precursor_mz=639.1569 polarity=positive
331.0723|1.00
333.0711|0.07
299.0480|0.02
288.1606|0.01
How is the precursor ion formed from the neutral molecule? [2M+Na]+. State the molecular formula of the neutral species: C14H16N2O4S. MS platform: Bruker timsTOF Pro 2. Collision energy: 40 eV. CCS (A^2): 242.8.
